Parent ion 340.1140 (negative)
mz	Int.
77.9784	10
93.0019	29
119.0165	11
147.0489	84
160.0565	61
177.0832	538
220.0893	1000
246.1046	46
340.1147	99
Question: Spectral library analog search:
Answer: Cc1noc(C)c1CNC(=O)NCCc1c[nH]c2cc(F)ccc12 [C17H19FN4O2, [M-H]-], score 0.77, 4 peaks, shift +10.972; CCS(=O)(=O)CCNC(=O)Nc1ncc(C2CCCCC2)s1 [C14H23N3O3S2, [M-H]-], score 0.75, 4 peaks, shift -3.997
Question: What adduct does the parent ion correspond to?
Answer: [M-H]-
Question: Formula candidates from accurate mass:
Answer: C16H24NO3PS (-0.5 ppm), C15H20FN3O3S (+1.0 ppm), C15H18ClF2N5 (-1.8 ppm), C10H15F4N7O2 (-3.1 ppm), C20H17F2NO2 (-4.3 ppm); 63 CHNOPSFCl formulas within 10 ppm
Question: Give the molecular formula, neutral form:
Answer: C15H20FN3O3S
Question: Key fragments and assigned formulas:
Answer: 246.1046 C13H13FN3O-, 220.0893 C11H11FN3O-, 177.0832 C10H10FN2-
Question: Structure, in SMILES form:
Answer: CC(CS(C)(=O)=O)NC(=O)NCCc1c[nH]c2ccc(F)cc12
Question: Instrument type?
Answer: Bruker timsTOF Pro 2
Question: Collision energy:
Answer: stepped 20/40/60 eV
Question: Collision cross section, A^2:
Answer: 187.1
